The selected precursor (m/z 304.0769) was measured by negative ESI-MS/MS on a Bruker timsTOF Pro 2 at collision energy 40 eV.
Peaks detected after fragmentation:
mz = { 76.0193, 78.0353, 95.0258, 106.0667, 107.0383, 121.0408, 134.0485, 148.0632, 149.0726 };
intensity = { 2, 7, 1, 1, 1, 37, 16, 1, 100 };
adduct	[M-H]-
formula	C14H15N3O3S
groups	carboxylic acid, amide, pyridine, thiazole
smiles	C(=O)(c1ccc(C(=O)O)cn1)N(CC)CCc1nccs1
